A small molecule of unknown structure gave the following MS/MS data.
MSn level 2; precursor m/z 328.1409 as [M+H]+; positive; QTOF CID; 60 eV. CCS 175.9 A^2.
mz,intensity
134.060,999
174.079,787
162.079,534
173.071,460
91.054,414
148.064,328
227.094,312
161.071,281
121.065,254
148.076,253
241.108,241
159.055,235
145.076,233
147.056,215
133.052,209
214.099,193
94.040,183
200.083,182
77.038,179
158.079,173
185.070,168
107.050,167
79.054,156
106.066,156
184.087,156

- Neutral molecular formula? C16H17N5O3
- Give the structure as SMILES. c1(OC)ccc(C)cc1N1CCn2c1nc1c2c(=O)[nH]c(=O)n1C
